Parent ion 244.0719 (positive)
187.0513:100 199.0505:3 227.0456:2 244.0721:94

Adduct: [M+H]+
Formula: C12H9N3O3
Fragments: 199.0505 C11H7N2O2+; 187.0513 C10H7N2O2+
Smiles: NC(=O)Cn1cnc2c(oc3ccccc32)c1=O
Name: 2-{6-oxo-8-oxa-3,5-diazatricyclo[7.4.0.0,2,7]trideca-1(9),2(7),3,10,12-pentaen-5-yl}acetamide
Instrument: Bruker timsTOF Pro 2
Collision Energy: 20 eV
Ccs: 152.4
